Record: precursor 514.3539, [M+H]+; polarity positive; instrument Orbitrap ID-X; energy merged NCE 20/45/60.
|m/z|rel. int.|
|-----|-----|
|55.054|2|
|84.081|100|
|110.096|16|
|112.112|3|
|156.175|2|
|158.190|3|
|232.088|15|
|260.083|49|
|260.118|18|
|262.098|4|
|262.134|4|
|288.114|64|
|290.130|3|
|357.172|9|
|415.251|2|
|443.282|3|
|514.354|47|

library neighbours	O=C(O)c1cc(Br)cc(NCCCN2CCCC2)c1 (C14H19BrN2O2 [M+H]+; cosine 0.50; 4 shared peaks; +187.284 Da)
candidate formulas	C32H43N5O (-0.3 ppm), C24H47N7O3S (+1.0 ppm), C31H48ClN3O (-3.8 ppm), C24H50ClF2N5S (+4.4 ppm), C26H47F4NO4 (+4.9 ppm); 39 CHNOPSFCl formulas within 5 ppm
formula	C32H43N5O
precursor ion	C32H44N5O+
smiles	CC(C)CCN(CCC(C)C)C(=O)c1ccc2nc(-c3ccc(C#N)cc3)c(CCCN3CCCC3)n2c1
